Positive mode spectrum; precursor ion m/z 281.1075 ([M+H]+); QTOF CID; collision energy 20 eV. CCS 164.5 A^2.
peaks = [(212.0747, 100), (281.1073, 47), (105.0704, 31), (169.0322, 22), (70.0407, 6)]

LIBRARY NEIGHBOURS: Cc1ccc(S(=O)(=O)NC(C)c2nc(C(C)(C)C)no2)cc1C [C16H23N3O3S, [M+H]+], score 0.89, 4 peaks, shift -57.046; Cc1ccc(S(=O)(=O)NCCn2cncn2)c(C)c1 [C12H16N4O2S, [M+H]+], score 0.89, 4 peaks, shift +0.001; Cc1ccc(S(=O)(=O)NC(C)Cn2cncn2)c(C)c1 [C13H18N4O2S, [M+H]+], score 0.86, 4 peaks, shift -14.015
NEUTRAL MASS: 280.0994
FORMULA: C12H16N4O2S
PRECURSOR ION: C12H17N4O2S+
FRAGMENTS: 212.0747 C10H14NO2S+, 169.0322 C8H9O2S+, 105.0704 C8H9+, 70.0407 C2H4N3+
RDBE: 7
SMILES: O=S(=O)(NCCn1cnnc1)c1ccccc1CC
